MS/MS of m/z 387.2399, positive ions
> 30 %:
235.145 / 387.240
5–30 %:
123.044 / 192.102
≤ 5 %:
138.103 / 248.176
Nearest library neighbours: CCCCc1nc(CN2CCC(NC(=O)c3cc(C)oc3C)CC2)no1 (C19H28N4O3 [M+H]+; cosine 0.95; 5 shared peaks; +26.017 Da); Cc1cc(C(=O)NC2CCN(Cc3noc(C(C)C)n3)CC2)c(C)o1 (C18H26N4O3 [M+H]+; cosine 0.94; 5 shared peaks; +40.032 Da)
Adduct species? [M+H]+
Monoisotopic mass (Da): 386.2318
Formula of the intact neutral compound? C21H30N4O3
Formula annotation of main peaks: 248.176 C14H22N3O+; 235.145 C13H19N2O2+; 192.102 C11H14NO2+; 123.044 C7H7O2+
Molecular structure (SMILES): Cc1cc(C(=O)NC2CCN(Cc3noc(C4CCCCC4)n3)CC2)c(C)o1
Instrument: Bruker timsTOF Pro 2
Energy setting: 20 eV
Collision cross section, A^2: 204.1
